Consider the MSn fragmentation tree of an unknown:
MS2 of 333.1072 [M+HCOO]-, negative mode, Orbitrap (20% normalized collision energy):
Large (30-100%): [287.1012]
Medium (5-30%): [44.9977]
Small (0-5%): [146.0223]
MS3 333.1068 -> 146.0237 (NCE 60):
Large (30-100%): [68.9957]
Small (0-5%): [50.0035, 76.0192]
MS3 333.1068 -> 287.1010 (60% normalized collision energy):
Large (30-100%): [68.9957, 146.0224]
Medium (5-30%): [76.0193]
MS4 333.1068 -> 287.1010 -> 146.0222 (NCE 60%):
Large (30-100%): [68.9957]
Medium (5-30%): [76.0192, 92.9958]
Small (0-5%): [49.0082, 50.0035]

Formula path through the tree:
C14H16F3N2O4- -(CH2O2)-> C13H14F3N2O2- -(C7H11NO2)-> C6H3F3N-
{"formula": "C13H15F3N2O2", "smiles": "O=C(NCC1CCCOC1)c1ccc(C(F)(F)F)nc1"}
